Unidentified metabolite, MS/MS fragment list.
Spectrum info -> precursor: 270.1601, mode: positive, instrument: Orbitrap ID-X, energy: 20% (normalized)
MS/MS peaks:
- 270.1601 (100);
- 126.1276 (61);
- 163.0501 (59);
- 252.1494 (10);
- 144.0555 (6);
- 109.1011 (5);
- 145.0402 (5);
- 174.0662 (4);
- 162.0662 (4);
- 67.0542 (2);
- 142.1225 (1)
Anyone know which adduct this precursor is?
[M+H]+
Suggest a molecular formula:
C16H19N3O
Identify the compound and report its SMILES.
O=C(c1c[nH]c2cccnc12)N1CCCC1C1CCC1
